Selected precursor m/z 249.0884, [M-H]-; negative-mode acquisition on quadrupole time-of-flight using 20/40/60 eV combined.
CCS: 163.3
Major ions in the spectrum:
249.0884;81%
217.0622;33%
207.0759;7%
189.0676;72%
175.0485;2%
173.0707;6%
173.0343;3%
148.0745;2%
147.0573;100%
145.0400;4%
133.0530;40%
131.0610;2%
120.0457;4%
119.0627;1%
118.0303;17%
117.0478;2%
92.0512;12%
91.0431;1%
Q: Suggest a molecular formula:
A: C12H14N2O4
Q: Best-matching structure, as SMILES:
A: COC(=O)CNC(=O)c1ccc(NC(C)=O)cc1
Q: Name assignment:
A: methyl 2-[(4-acetamidophenyl)formamido]acetate
